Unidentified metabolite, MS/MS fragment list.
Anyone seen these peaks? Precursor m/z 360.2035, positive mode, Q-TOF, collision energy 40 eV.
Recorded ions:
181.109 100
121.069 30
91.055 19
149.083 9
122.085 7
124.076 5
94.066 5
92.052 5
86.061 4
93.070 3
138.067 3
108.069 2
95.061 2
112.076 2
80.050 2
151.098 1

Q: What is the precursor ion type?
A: [M+H]+
Q: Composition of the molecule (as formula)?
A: C18H25N5O3
Q: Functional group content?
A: amide; methoxy; tertiary amine; benzene ring; pyrrolidine
Q: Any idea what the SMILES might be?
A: COc1ccccc1CN(C)C(=O)CN1CC(OC)C(c2c[nH]nn2)C1
